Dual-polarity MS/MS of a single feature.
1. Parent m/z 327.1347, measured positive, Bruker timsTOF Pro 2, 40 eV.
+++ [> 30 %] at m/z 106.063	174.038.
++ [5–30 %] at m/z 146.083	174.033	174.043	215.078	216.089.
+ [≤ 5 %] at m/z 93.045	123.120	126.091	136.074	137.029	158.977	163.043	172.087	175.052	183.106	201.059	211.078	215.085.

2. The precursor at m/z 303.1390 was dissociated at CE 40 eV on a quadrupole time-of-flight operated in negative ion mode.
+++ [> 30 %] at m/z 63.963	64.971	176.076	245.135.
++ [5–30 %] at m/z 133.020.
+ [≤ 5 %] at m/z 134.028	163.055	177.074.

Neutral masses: 304.1455 from 327.1347 as [M+Na]+, 304.1463 from 303.1390 as [M-H]-.
{"formula": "C13H24N2O4S", "fragments": "from the [M+Na]+ precursor, 215.085 C9H15N2O2S+; 136.074 C6H11NNaO+; 106.063 C5H9NNa+", "name": "2-{[cyclohexyl(methyl)sulfamoyl](cyclopropylmethyl)amino}acetic acid", "smiles": "CN(C1CCCCC1)S(=O)(=O)N(CC(=O)O)CC1CC1"}
